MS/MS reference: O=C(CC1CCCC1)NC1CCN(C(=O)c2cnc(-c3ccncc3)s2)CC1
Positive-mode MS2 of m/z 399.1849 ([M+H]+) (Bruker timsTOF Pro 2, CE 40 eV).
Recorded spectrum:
82.066: 3, 83.086: 4, 105.045: 2, 162.025: 2, 163.033: 34, 189.012: 19, 218.039: 16, 272.086: 34, 289.112: 10, 399.186: 100
Collision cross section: 218.7
